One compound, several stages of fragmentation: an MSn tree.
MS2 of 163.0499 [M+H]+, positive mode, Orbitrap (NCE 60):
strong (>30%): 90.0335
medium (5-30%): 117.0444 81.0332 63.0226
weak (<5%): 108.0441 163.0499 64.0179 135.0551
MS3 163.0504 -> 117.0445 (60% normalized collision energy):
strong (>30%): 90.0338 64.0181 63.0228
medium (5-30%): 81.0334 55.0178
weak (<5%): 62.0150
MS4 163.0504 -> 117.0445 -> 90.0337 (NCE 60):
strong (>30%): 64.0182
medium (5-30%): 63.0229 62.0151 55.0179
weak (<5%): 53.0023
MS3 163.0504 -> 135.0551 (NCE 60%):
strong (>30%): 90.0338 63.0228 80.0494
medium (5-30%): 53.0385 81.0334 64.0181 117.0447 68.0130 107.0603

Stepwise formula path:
C8H7N2O2+ -(CH2O2)-> C7H5N2+ -(CHN)-> C6H4N+
C8H7N2O2+ -(CO)-> C7H7N2O+
Provide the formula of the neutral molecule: C8H6N2O2
Common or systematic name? 1H-Indazole-7-carboxylic acid
Identify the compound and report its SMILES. O=C(O)c1cccc2cn[nH]c12
